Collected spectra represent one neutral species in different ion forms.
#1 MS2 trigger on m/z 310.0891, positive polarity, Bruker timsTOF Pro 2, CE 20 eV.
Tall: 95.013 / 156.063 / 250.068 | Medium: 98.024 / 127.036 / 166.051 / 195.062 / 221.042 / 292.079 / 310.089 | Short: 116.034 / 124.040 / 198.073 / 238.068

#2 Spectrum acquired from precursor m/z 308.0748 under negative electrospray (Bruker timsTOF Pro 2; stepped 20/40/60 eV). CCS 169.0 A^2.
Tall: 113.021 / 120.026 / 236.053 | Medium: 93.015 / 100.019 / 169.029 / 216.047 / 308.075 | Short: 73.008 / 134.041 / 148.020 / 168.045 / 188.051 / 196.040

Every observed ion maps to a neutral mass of 309.0818 from 310.0891 as [M+H]+; 309.0821 from 308.0748 as [M-H]-.
Formula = C15H13F2NO4
Fragments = from the [M+H]+ precursor, 292.079 C15H12F2NO3+, 250.068 C13H10F2NO2+, 156.063 C8H8F2N+, 127.036 C7H5F2+, 95.013 C5H3O2+
Smiles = C(CN(Cc1cccc(F)c1F)C(=O)c1ccoc1)C(=O)O
Name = 3-{N-[(2,3-difluorophenyl)methyl]-1-(furan-3-yl)formamido}propanoic acid
